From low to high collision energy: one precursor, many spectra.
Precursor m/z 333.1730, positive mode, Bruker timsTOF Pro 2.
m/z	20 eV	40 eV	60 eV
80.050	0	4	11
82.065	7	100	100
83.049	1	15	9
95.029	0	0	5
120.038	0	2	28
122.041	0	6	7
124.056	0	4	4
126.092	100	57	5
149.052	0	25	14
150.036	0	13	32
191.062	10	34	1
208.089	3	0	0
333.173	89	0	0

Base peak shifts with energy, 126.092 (C7H12NO+) first, then 82.065 (C5H8N+) at the top of the ramp.
adduct: [M+H]+
fragments: 191.062 C10H8FN2O+; 150.036 C8H5FNO+; 149.052 C8H6FN2+; 126.092 C7H12NO+; 83.049 C5H7O+; 82.065 C5H8N+; 80.050 C5H6N+
formula: C17H21FN4O2
smiles: Cc1nc(C(NC(=O)CC2CCNCC2)c2ccccc2F)no1
name: N-[(2-fluorophenyl)(5-methyl-1,2,4-oxadiazol-3-yl)methyl]-2-(piperidin-4-yl)acetamide
